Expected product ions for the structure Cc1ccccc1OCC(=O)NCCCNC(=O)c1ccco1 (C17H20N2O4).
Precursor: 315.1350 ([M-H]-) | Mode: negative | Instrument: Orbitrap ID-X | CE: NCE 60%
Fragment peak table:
strong (>30%): 107.0496
medium (5-30%): 41.9980 67.0183 106.0655 132.0811
weak (<5%): 116.0499
